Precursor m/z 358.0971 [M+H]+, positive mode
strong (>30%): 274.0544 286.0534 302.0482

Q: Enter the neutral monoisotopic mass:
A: 357.0901
Q: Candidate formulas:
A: C14H9F2N9O (0.0 ppm), C16H12F5N3O (-0.6 ppm), C9H21ClN7O2PS (-1.5 ppm), C15H19NO7S (+4.5 ppm); 53 CHNOPSFCl formulas within 5 ppm
Q: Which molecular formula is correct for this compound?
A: C16H12F5N3O
Q: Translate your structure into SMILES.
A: COc1ccc(-c2c(C)nn3c(C(F)(F)F)cc(C)nc23)c(F)c1F
Q: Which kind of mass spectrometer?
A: Orbitrap ID-X
Q: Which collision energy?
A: NCE 60%
